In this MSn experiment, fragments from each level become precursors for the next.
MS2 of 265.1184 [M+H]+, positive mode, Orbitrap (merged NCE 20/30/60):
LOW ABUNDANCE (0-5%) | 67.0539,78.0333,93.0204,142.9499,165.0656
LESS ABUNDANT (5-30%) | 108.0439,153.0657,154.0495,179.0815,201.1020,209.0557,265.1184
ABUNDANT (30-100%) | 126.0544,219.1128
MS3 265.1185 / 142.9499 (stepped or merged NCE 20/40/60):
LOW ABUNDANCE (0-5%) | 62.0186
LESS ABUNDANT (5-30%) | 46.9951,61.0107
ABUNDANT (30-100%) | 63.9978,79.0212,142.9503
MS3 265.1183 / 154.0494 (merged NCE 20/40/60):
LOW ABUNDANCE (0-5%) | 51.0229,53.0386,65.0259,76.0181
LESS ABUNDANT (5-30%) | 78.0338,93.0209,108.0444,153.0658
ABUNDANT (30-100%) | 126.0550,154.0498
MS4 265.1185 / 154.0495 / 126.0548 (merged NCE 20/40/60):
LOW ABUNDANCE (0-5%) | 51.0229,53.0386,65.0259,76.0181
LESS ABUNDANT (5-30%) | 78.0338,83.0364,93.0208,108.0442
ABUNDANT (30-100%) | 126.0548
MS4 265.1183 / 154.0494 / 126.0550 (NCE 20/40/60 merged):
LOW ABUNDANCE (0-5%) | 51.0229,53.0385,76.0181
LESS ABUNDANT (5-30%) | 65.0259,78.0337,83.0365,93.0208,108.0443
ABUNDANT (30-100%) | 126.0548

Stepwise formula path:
C13H17N2O4+, minus C6H9NO gives C7H8NO3+, minus CO gives C6H8NO2+
C13H17N2O4+, minus C6H9NO gives C7H8NO3+, minus CO gives C6H8NO2+
Question: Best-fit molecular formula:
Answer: C13H16N2O4
Question: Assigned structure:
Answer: COc1ccnc(C(=O)NC(CC2CC2)C(=O)O)c1
